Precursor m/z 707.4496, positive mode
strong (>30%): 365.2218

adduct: [2M+Na]+
formula: C21H30N2O2
instrument: Bruker timsTOF Pro 2
collision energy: 20 eV
ccs: 274.6
